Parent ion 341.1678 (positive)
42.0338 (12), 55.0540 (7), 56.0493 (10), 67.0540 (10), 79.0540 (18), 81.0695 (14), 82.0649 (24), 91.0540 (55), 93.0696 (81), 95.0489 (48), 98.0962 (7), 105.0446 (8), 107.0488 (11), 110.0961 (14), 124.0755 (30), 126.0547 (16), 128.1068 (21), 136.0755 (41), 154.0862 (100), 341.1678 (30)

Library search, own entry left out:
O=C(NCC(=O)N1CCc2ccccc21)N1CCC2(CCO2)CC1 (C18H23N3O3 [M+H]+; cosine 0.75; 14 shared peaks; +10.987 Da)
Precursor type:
[M+H]+
Formula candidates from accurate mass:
C12H20N8O4 (-0.7 ppm), C17H22F2N2O3 (+2.0 ppm), C15H24F4N2S (+2.6 ppm); 19 CHNOPSFCl formulas within 5 ppm
Deduce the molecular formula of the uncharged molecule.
C17H22F2N2O3
Which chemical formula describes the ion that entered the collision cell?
C17H23F2N2O3+
Exercise: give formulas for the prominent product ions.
154.0862 C8H12NO2+; 93.0696 C7H9+; 91.0540 C7H7+
RDBE:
7
Annotated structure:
CC(COc1ccc(F)cc1F)NC(=O)N1CCC2(CCO2)CC1
Identify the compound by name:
N-[1-(2,4-difluorophenoxy)propan-2-yl]-1-oxa-7-azaspiro[3.5]nonane-7-carboxamide
MS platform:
Orbitrap ID-X
Which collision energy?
stepped or merged NCE 20/30/60
